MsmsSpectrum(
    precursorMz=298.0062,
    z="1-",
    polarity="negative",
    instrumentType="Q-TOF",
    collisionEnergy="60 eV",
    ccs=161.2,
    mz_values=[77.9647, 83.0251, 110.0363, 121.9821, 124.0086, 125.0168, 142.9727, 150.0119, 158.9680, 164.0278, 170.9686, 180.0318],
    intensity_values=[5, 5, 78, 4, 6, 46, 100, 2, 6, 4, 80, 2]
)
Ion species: [M-H]-. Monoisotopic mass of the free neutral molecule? 299.0131. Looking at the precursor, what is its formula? C11H9ClN3O3S-. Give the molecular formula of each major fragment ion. 170.9686 C7H4ClOS-, 158.9680 C6H4ClOS-, 142.9727 C6H4ClS-, 125.0168 C7H6Cl-, 121.9821 C4N3S-, 110.0363 C4H4N3O-, 77.9647 NO2S-. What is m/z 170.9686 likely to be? C7H4ClOS-. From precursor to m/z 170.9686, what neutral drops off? C4H5N3O2. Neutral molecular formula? C11H10ClN3O3S. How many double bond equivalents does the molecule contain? 8. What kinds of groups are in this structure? phenol; aniline nitrogen; sulfonamide; benzene ring; aryl chloride. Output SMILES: Cc1cc(Cl)ccc1S(=O)(=O)Nc1ccc(O)nn1.
